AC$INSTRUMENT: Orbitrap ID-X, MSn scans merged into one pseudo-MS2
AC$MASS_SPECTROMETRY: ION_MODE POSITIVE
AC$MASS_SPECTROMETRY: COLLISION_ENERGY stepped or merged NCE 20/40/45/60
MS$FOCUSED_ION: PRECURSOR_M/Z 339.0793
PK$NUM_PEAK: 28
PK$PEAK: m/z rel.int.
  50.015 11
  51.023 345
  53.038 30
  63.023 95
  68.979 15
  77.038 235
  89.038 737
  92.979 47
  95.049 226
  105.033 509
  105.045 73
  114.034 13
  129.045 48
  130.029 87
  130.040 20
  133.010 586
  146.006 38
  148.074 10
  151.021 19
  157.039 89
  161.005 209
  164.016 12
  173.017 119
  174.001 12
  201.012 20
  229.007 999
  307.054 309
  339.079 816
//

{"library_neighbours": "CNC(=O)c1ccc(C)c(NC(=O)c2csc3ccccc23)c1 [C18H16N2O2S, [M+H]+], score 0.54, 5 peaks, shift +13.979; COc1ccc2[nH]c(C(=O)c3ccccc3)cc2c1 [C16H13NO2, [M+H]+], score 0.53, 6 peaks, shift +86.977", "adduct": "[M+H]+", "candidate_formulas": "C18H14N2O3S (-1.4 ppm), C12H15N6O2PS (+1.6 ppm), C12H20Cl2N4OS (-4.3 ppm); 53 CHNOPSFCl formulas within 5 ppm", "formula": "C18H14N2O3S", "fragments": "307.054 C17H11N2O2S+; 229.007 C11H5N2O2S+; 105.033 C7H5O+; 89.038 C7H5+; 77.038 C6H5+", "smiles": "COC(=O)Nc1nc(-c2ccccc2)c(C(=O)c2ccccc2)s1"}
